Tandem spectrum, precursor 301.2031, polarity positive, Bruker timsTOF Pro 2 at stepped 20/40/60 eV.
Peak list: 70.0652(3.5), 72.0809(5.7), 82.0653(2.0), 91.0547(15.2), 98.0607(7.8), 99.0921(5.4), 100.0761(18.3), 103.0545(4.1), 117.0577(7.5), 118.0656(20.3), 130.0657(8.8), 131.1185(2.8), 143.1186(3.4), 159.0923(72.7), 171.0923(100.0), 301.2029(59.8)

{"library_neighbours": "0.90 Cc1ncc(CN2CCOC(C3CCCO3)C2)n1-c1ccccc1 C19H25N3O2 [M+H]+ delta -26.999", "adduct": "[M+H]+", "candidate_formulas": "C17H24N4O (+2.7 ppm), C17H32S2 (+4.3 ppm), C10H21FN10 (+7.8 ppm); 11 CHNOPSFCl formulas within 10 ppm", "formula": "C17H24N4O", "precursor_ion": "C17H25N4O+", "fragments": "171.0923 C11H11N2+; 159.0923 C10H11N2+; 100.0761 C5H10NO+", "diagnostic_ions": "70.0652 = pyrrolinium (proline/pyrrolidine immonium)", "rdbe": "8", "smiles": "C1C(N(C)C)C(O)CN1Cc1cnc(C)n1-c1ccccc1"}
